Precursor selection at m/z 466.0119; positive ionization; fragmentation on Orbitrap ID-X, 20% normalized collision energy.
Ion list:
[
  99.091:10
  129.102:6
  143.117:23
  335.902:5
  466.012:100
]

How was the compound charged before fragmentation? [M+H]+
What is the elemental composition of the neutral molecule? C19H21Br2N3O
Assigned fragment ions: 143.117 C7H15N2O+; 129.102 C6H13N2O+; 99.091 C5H11N2+
Chemical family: Benzene and substituted derivatives / Biphenyls and derivatives
Annotation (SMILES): OC(CN1CCNCC1)Cn1c2ccc(Br)cc2c2cc(Br)ccc21
